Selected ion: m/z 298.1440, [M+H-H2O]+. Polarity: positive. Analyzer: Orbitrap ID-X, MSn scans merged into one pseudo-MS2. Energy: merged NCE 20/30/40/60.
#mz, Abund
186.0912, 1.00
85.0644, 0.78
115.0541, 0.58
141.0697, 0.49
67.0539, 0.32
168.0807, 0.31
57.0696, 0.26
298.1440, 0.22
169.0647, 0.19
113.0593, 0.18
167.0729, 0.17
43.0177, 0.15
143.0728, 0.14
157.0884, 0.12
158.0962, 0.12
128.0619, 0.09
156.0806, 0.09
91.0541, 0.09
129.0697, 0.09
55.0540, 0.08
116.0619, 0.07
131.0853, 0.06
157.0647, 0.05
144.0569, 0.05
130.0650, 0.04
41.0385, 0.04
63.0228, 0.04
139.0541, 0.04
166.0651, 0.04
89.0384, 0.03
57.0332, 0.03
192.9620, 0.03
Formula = C18H21NO4
Fragments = 186.0912 C12H12NO+, 115.0541 C9H7+, 85.0644 C5H9O+
Smiles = O=C(NCC(O)c1ccc(-c2ccco2)cc1)C1CCOCC1
